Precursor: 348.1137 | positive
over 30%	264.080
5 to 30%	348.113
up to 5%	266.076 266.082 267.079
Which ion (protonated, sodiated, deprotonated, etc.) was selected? [M+H]+. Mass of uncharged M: 347.1052. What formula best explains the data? C15H17N5O3S. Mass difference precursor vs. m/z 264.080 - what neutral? C3H4N2O. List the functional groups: tertiary amine; nitrile; sulfonamide; benzene ring; piperazine. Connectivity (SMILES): C1CN(S(=O)(=O)c2cccc(C#N)c2)CCN1Cc1noc(C)n1. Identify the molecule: 3-({4-[(5-methyl-1,2,4-oxadiazol-3-yl)methyl]piperazin-1-yl}sulfonyl)benzonitrile. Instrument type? Bruker timsTOF Pro 2. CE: 20 eV. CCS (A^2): 184.8.
